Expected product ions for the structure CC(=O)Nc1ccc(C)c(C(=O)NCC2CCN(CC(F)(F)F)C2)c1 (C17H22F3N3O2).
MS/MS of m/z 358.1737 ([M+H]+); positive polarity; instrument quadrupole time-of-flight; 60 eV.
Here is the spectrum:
abundant | 106.066
less abundant | 148.076	79.055	77.040	107.050	176.071 [C10H10NO2+]
low abundance | 120.081	134.061 [C8H8NO+]
Ion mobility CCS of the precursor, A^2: 180.3
